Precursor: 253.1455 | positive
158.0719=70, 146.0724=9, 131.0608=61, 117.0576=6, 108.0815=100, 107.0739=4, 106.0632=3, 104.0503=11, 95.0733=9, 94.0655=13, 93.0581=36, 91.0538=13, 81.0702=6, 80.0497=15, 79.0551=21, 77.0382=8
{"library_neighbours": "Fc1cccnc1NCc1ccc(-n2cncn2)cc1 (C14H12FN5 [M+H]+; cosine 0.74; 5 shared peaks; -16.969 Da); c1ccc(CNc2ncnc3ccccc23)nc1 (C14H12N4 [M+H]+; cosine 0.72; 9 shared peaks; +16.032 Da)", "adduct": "[M+H-H2O]+", "neutral_mass": "270.1481", "formula": "C15H18N4O", "precursor_ion": "C15H17N4+", "fragments": "158.0719 C9H8N3+; 108.0815 C7H10N+; 93.0581 C6H7N+; 80.0497 C5H6N+; 79.0551 C6H7+", "groups": "alcohol, tertiary amine, benzene ring, pyrrolidine", "smiles": "OC1CN(Cc2ncnn2-c2ccccc2)CC12CC2", "name": "5-[(1-phenyl-1H-1,2,4-triazol-5-yl)methyl]-5-azaspiro[2.4]heptan-7-ol", "instrument": "Bruker timsTOF Pro 2", "collision_energy": "40 eV", "ccs": "155.8"}
